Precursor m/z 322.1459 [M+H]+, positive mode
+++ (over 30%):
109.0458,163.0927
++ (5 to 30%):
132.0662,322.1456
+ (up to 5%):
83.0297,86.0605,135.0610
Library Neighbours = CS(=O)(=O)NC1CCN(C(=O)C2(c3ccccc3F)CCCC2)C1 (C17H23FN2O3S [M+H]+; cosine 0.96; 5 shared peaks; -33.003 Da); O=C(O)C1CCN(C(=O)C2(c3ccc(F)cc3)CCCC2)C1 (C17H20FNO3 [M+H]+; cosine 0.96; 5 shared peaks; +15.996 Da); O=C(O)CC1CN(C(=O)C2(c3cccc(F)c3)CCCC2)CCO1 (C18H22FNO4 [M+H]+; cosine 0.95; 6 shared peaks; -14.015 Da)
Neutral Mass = 321.1376
Candidate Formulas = C17H20FNO4 (+3.1 ppm), C10H23N7OS2 (-6.0 ppm), C10H17F2N7O3 (+7.9 ppm); 35 CHNOPSFCl formulas within 10 ppm
Formula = C17H20FNO4
Smiles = O=C(O)C1CN(C(=O)C2(c3cccc(F)c3)CCCC2)CCO1
Instrument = Bruker timsTOF Pro 2
Collision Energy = stepped 20/40/60 eV
Ccs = 168.2
